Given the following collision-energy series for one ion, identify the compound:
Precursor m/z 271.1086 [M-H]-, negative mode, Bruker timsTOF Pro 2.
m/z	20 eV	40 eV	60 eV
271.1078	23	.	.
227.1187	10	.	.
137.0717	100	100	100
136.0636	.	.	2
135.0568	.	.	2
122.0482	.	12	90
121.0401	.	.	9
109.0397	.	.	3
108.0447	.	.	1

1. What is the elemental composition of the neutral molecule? C15H16N2O3
2. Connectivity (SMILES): CCc1ncn(Cc2cccc(C(=O)O)c2)c(=O)c1C
